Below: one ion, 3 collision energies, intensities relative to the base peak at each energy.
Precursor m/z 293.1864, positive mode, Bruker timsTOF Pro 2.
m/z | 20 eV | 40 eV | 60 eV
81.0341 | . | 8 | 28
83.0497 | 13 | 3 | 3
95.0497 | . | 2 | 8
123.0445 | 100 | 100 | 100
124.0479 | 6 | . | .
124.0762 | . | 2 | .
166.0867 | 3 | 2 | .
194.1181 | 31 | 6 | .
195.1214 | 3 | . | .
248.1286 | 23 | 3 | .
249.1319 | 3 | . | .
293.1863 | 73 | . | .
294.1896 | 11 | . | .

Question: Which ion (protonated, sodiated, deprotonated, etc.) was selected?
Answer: [M+H]+
Question: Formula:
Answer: C16H24N2O3
Question: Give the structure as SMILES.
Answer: CCN1CCN(C(=O)c2cc(C)oc2C)CC12CCOC2
